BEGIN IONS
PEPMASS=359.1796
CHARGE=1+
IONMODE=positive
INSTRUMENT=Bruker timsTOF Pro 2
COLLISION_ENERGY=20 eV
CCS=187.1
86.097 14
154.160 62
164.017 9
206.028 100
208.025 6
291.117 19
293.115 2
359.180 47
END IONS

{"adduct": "[M+H]+", "neutral_mass": "358.1715", "formula": "C20H26N2O2S", "fragments": "291.117 C15H19N2O2S+, 206.028 C10H8NO2S+, 154.160 C10H20N+", "name": "N,N-dicyclopentyl-2-(3-oxo-3,4-dihydro-2H-1,4-benzothiazin-2-yl)acetamide", "smiles": "O=C1Nc2ccccc2SC1CC(=O)N(C1CCCC1)C1CCCC1"}
